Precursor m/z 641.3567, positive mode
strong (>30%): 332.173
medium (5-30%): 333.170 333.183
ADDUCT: [2M+Na]+
FORMULA: C19H23N3O
FRAGMENTS: 332.173 C19H23N3NaO+
INSTRUMENT: Bruker timsTOF Pro 2
COLLISION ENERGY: 20 eV
CCS: 250.2
